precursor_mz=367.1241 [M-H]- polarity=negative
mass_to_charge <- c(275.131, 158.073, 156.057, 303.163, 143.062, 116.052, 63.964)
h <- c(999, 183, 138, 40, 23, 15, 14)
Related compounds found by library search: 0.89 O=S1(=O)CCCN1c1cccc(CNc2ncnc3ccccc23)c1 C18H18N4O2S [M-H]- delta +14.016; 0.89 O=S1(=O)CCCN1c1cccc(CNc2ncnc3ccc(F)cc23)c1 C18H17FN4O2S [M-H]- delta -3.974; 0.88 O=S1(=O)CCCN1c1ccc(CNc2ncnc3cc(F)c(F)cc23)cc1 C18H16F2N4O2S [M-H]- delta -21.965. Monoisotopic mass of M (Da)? 368.1307. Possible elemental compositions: C19H20N4O2S (+1.8 ppm), C10H19F2N8O3P (+7.6 ppm), C9H21F4N6O3P (-9.5 ppm); 103 CHNOPSFCl formulas within 10 ppm. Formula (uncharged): C19H20N4O2S. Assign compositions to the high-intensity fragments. 303.163 C19H19N4-, 275.131 C17H15N4-, 158.073 C9H8N3-, 156.057 C9H6N3-. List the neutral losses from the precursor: O2S (sulfur dioxide) to 303.163. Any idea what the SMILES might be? Cc1ccc2ncnc(NCc3cccc(N4CCCS4(=O)=O)c3)c2c1. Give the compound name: 2-(3-{[(6-methylquinazolin-4-yl)amino]methyl}phenyl)-1lambda6,2-thiazolidine-1,1-dione. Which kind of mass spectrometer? Bruker timsTOF Pro 2. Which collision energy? 40 eV. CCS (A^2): 185.8.
